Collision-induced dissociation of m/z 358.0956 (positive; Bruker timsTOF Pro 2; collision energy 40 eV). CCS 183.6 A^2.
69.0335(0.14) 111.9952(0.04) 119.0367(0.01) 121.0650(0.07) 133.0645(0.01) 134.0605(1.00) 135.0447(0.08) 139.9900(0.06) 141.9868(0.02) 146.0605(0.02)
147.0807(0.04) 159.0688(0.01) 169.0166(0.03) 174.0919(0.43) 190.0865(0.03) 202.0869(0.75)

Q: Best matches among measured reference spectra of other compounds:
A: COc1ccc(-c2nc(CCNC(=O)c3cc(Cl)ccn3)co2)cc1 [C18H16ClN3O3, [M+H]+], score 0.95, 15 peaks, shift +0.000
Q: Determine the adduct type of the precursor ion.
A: [M+H]+
Q: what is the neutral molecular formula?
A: C18H16ClN3O3
Q: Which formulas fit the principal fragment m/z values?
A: 202.0869 C12H12NO2+; 174.0919 C11H12NO+; 139.9900 C6H3ClNO+; 134.0605 C8H8NO+; 111.9952 C5H3ClN+
Q: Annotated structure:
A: COc1ccc(-c2nc(CCNC(=O)c3ccc(Cl)cn3)co2)cc1
Q: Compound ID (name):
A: 5-chloro-N-{2-[2-(4-methoxyphenyl)-1,3-oxazol-4-yl]ethyl}pyridine-2-carboxamide
